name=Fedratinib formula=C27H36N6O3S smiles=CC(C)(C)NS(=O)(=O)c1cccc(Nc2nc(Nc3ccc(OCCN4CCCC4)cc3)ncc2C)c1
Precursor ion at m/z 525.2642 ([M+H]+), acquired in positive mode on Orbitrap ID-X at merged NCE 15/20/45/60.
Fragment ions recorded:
ABUNDANT: 98.096 [C6H12N+]
LESS ABUNDANT: 56.049 [C3H6N+] / 70.065 [C4H8N+] / 71.073 [C4H9N+] / 84.080 [C5H10N+] / 525.264 [C27H37N6O3S+]
LOW ABUNDANCE: 55.054 [C4H7+] / 69.070 [C5H9+] / 317.139
